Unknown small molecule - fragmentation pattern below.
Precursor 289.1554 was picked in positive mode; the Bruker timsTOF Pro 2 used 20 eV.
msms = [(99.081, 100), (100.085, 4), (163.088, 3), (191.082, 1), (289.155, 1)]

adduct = [M+H]+
neutral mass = 288.1474
precursor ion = C16H21N2O3+
fragments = 99.081 C6H11O+
formula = C16H20N2O3
rdbe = 8
groups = methoxy, benzene ring
smiles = COc1cc(C)cc(-c2noc(C3(C)CCCCO3)n2)c1
name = 3-(3-methoxy-5-methylphenyl)-5-(2-methyloxan-2-yl)-1,2,4-oxadiazole
